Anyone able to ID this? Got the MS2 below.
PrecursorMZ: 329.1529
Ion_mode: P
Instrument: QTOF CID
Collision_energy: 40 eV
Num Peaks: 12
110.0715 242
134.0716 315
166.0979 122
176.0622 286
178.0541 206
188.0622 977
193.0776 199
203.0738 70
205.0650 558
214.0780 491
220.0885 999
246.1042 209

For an [M+H]+ ion, the uncharged species has mass 329.1529 - 1.0073 = 328.1456 Da.
Candidates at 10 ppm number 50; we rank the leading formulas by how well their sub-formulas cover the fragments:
C16H17FN6O +2.5 ppm, 100%
C9H25N6O3PS +3.0 ppm, 91%
C15H21F5O2 -1.7 ppm, 75%
C23H20O2 -2.2 ppm, 75%
Formula C16H17FN6O matches the most product ion signal (+2.5 ppm, 11 rings plus double bonds).
So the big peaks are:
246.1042 C13H13FN3O+, loss of C3H5N3
220.0885 C11H11FN3O+, loss of C5H7N3
214.0780 C12H9FN3+, loss of C4H9N3O
188.0622 C10H7FN3+, loss of C6H11N3O
176.0622 C9H7FN3+, loss of C7H11N3O
166.0979 C8H12N3O+, loss of C8H6FN3
134.0716 C7H8N3+, loss of C9H10FN3O
110.0715 C5H8N3+, loss of C11H10FN3O
Parts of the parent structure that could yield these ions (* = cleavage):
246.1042 *C1CC(OC)CN1c1ncnc2ccc(F)cc12
220.0885 *C(CN(*)c1ncnc2ccc(F)cc12)OC
214.0780 *C1CC(*)N(c2ncnc3ccc(F)cc23)C1
176.0622 *CN(*)c1ncnc2ccc(F)cc12
Formula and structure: C16H17FN6O; COC1CC(c2nncn2C)N(c2ncnc3ccc(F)cc23)C1
